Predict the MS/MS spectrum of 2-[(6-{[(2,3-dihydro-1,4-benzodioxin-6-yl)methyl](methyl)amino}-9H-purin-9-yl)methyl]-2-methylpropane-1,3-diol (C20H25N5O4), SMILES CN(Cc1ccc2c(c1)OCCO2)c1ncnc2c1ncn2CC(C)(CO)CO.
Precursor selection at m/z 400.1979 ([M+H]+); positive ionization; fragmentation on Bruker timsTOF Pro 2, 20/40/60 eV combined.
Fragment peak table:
30-100%: 149.0609 / 400.1998 | 5-30%: 123.0450 / 264.1464 | 0-5%: 77.0392 / 105.0341 / 121.0658 / 162.0783
Ion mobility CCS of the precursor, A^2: 198.9
